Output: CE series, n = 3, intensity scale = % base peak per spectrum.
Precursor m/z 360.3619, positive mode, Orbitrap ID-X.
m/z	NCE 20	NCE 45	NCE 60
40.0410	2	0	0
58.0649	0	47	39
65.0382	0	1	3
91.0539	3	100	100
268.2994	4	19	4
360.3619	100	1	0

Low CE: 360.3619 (C25H46N+) most intense. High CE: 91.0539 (C7H7+) most intense.
Adduct	[M]+
Fragments	268.2994 C18H38N+; 91.0539 C7H7+; 58.0649 C3H8N+
Formula	C25H46N+
Smiles	CCCCCCCCCCCCCCCC[N+](C)(C)Cc1ccccc1
Name	Cetalkonium
